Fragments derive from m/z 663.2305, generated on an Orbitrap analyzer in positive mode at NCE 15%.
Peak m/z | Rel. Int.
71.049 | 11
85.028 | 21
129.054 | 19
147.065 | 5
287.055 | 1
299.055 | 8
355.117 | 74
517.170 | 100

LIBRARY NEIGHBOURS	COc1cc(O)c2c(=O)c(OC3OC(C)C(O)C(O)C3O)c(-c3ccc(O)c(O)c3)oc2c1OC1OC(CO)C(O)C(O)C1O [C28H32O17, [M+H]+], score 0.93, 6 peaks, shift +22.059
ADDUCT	[M+H]+
FORMULA	C32H38O15
FRAGMENTS	517.170 C26H29O11+, 355.117 C20H19O6+, 147.065 C6H11O4+, 129.054 C6H9O3+, 85.028 C4H5O2+, 71.049 C4H7O+
NEUTRAL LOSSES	C6H10O4 (an anhydro-deoxyhexose) to 517.170
NP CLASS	Shikimates and Phenylpropanoids > Flavonoids > Flavonols
SMILES	CC(C)=CCc1c(OC2OC(CO)C(O)C(O)C2O)cc(O)c2c(=O)c(OC3OC(C)C(O)C(O)C3O)c(-c3ccc(O)cc3)oc12
NAME	Epimedoside A
MAIN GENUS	Epimedium
